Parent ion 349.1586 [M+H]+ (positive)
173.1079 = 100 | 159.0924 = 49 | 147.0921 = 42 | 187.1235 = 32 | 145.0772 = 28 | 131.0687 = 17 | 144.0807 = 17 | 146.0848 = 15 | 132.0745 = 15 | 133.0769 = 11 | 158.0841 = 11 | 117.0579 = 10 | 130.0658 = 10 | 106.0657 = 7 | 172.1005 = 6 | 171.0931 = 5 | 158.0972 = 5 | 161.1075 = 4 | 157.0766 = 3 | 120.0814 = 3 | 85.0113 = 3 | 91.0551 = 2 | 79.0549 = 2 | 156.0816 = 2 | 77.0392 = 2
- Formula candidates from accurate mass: C13H27F2O6P (0.0 ppm), C18H24N2O3S (+1.6 ppm), C16H26FO5P (+3.3 ppm), C13H28ClF2N2O2P (-9.1 ppm); 68 CHNOPSFCl formulas within 10 ppm
- What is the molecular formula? C18H24N2O3S
- Formula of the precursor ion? C18H25N2O3S+
- Can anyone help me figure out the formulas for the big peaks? 187.1235 C12H15N2+, 173.1079 C11H13N2+, 159.0924 C10H11N2+, 147.0921 C9H11N2+, 145.0772 C9H9N2+
- Index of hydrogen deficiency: 8
- Write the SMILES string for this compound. Cc1cccc2c1N(C1CC1)CCN2C(=O)C1CCCCS1(=O)=O
- Name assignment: 2-(4-cyclopropyl-5-methyl-1,2,3,4-tetrahydroquinoxaline-1-carbonyl)-1lambda6-thiane-1,1-dione
- Instrument: Bruker timsTOF Pro 2
- Collision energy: 60 eV
- CCS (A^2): 176.8
